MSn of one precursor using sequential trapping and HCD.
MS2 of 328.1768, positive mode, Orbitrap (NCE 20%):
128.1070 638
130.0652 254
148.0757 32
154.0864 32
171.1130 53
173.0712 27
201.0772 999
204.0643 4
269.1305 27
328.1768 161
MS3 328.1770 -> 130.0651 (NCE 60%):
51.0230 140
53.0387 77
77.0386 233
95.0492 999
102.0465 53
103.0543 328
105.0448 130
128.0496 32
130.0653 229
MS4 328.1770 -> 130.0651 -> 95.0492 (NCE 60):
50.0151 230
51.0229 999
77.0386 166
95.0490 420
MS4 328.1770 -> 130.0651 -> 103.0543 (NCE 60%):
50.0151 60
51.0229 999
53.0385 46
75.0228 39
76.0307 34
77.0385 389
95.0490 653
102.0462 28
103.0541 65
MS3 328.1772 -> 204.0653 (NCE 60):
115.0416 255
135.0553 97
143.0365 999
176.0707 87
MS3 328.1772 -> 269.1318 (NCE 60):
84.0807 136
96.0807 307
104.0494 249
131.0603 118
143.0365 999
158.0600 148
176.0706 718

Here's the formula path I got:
C17H22N5O2+ -(C8H14N)-> C9H8N4O2+
Question: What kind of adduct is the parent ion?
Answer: [M+H]+
Question: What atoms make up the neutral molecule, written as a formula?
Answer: C17H21N5O2
Question: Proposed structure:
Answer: O=C(NCc1cn(-c2ccccc2)nn1)N1CCC2(CCOC2)C1
